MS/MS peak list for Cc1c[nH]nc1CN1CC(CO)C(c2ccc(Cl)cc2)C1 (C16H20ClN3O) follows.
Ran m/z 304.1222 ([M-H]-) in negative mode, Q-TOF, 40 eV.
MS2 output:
-----
81.047 <9> (C4H5N2-)
93.048 <5>
95.062 <100> (C5H7N2-)
110.072 <6> (C5H8N3-)
110.999 <6> (C6H4Cl-)
122.071 <10> (C6H8N3-)
144.082 <6> (C10H10N-)
178.042 <9> (C10H9ClN-)
179.024 <5>
184.041 <6>
190.044 <9> (C11H9ClN-)
206.039 <6>
-----
